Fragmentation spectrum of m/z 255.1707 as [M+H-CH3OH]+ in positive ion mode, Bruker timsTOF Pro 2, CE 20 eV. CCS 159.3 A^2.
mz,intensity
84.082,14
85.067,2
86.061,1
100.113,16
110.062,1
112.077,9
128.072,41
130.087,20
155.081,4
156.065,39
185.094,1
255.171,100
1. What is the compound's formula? C14H26N2O4
2. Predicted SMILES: C1CN(C(=O)NCC(CC)(CC)OC)CC1(C)C(=O)O
